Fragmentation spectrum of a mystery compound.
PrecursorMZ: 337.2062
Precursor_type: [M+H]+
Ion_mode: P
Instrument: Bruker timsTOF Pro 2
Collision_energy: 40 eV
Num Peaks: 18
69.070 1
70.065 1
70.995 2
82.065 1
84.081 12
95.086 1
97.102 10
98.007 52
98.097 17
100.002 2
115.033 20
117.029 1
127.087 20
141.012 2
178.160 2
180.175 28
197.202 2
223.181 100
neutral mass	336.1984
precursor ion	C17H29N4OS+
fragments	223.181 C13H23N2O+; 180.175 C12H22N+; 127.087 C6H11N2O+; 115.033 C4H7N2S+; 98.007 C4H4NS+
diagnostic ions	84.081 = tetrahydropyridinium (piperidine type)
formula	C17H28N4OS
rdbe	6
groups	tertiary amine, urea, piperidine, thiazole
smiles	O=C(NCc1cscn1)NC1CCN(CC2CCCCC2)CC1
